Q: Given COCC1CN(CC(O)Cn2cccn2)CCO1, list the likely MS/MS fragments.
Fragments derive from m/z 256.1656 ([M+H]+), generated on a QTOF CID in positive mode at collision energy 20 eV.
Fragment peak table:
short (<5%): 144.1026 [C7H14NO2+] | medium (5-30%): 188.1288 [C9H18NO3+]	238.1557 [C12H20N3O2+] | tall (>30%): 125.0715 [C6H9N2O+]	256.1663 [C12H22N3O3+]
CCS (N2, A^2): 154.9
